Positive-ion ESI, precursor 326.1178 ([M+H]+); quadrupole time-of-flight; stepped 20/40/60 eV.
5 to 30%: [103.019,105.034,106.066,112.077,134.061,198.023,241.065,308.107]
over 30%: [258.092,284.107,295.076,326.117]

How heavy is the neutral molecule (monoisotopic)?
325.1096
Looking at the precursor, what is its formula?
C14H20N3O4S+
What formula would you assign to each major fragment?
295.076 C13H15N2O4S+, 284.107 C12H18N3O3S+, 258.092 C10H16N3O3S+
Which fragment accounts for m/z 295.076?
C13H15N2O4S+
What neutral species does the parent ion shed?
CH5N (methylamine) to 295.076
Substructure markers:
105.034 = benzoyl
Chemical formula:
C14H19N3O4S
Sum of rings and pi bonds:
7
Detected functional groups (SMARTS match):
amide, lactam, sulfonamide, benzene ring
Tentative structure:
CNC(=O)c1ccc(S(=O)(=O)N2CCNC(=O)CC2C)cc1
